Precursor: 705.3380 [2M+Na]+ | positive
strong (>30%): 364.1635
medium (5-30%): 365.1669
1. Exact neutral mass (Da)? 341.1739
2. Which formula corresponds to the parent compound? C19H23N3O3
3. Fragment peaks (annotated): 364.1635 C19H23N3NaO3+
4. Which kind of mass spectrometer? Bruker timsTOF Pro 2
5. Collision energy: 20 eV
6. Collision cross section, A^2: 266.2
